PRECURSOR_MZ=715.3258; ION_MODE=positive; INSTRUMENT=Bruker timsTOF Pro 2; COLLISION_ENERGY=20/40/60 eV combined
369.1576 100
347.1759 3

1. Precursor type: [2M+Na]+
2. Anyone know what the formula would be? C22H22N2O2
